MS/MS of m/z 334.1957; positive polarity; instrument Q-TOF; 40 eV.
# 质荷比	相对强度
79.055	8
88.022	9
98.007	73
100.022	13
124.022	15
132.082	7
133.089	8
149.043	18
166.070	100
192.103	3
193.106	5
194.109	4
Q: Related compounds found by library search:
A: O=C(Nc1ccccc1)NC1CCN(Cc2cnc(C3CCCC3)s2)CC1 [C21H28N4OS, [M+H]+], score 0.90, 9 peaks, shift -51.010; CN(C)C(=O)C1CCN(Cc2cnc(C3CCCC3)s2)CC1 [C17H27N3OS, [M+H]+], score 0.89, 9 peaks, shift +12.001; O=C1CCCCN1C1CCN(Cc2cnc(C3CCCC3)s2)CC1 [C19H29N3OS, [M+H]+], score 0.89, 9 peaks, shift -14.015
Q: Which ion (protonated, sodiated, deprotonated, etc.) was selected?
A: [M+H]+
Q: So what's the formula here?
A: C18H27N3OS
Q: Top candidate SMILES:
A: O=C(NC1CCN(Cc2cnc(C3CCCC3)s2)CC1)C1CC1
